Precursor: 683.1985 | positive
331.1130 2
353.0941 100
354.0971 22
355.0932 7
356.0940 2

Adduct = [2M+Na]+
Formula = C17H18N2O3S
Instrument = Bruker timsTOF Pro 2
Collision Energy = 20 eV
Ccs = 248.6
